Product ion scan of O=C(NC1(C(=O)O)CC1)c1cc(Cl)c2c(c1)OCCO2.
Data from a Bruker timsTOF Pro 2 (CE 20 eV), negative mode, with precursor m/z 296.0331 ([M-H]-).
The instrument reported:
169.006 [14] = C8H6ClO2-; 194.973 [11] = C8H2ClNO3-; 223.004 [11]; 224.013 [5] = C10H7ClNO3-; 252.043 [54] = C12H11ClNO3-;
296.032 [100] = C13H11ClNO5-
